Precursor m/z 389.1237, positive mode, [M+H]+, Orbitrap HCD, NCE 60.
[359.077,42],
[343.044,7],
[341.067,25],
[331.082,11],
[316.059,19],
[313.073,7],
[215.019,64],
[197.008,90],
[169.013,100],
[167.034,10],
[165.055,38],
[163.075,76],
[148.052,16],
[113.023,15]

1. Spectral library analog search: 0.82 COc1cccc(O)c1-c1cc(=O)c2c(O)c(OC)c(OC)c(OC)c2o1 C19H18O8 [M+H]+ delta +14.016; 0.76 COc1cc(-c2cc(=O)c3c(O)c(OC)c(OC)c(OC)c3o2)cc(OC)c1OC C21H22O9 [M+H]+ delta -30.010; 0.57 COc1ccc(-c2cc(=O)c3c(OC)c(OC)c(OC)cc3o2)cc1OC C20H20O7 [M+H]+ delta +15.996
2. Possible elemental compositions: C21H24O3S2 (-0.7 ppm), C20H20O8 (+1.6 ppm), C15H20F4O7 (+4.9 ppm); 77 CHNOPSFCl formulas within 5 ppm
3. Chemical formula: C20H20O8
4. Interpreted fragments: 359.077 C18H15O8+, 341.067 C18H13O7+, 331.082 C17H15O7+
5. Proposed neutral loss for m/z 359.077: C2H6
6. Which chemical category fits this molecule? Phenylpropanoids and polyketides > Flavonoids > O-methylated flavonoids
7. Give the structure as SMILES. COc1ccc(-c2cc(=O)c3c(O)c(OC)c(OC)c(OC)c3o2)cc1OC
8. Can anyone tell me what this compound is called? Demethylnobiletin
